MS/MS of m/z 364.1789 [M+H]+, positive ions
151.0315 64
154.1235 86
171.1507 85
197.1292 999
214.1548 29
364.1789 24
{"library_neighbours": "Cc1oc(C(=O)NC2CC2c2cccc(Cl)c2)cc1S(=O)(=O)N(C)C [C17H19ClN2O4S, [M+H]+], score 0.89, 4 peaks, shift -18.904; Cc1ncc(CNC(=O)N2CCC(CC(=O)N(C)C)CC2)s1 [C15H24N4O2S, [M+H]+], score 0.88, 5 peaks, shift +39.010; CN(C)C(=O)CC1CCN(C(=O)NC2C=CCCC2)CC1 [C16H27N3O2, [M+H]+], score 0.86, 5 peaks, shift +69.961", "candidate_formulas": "C11H28Cl2FN7O (-0.1 ppm), C19H26ClN3O2 (+0.7 ppm), C17H25N5O2S (-3.5 ppm), C17H31ClNO3P (-3.8 ppm), C10H27FN5O6P (+9.2 ppm); 55 CHNOPSFCl formulas within 10 ppm", "formula": "C19H26ClN3O2", "smiles": "Cc1nn(Cc2ccccc2Cl)c(C)c1CNCC1(O)CCOCC1", "instrument": "Bruker timsTOF Pro 2", "collision_energy": "20 eV", "ccs": "190.9"}
